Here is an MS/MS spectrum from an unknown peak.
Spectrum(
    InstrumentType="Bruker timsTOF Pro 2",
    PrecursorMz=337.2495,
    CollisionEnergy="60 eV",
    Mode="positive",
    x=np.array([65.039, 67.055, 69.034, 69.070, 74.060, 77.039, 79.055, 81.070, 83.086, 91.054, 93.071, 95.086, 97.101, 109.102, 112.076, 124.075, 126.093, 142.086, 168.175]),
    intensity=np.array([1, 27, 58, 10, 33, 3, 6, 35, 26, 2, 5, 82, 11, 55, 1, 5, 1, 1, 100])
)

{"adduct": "[M+H]+", "fragments": "168.175 C11H22N+, 95.086 C7H11+, 69.034 C4H5O+", "formula": "C19H32N2O3", "rdbe": "5", "smiles": "CC(O)C(NC(=O)C1CC1)C(=O)N1CCCC2(CCCCCC2)C1"}
